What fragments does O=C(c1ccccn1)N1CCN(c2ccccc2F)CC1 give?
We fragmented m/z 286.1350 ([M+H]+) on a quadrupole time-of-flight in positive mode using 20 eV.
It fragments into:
big peaks (> 30 %): m/z 149.072
mid-size peaks (5–30 %): m/z 175.087,243.094,268.126,286.136
small peaks (≤ 5 %): m/z 78.034,106.029,138.072
